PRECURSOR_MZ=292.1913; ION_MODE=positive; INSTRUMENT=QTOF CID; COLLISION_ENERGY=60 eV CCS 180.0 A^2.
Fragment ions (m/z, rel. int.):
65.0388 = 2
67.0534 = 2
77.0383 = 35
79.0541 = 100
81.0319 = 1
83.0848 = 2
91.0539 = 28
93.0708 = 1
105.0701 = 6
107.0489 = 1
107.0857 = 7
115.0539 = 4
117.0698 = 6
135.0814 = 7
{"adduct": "[M+H]+", "neutral_mass": "291.1834", "precursor_ion": "C17H26NO3+", "fragments": "135.0814 C9H11O+; 117.0698 C9H9+; 115.0539 C9H7+; 107.0857 C8H11+; 105.0701 C8H9+; 91.0539 C7H7+; 79.0541 C6H7+; 77.0383 C6H5+", "formula": "C17H25NO3", "rdbe": "6", "groups": "ester, amide", "smiles": "C1(C(=O)NCC(=O)OC2CCCCC2)C2C3CCC(C3)C12"}
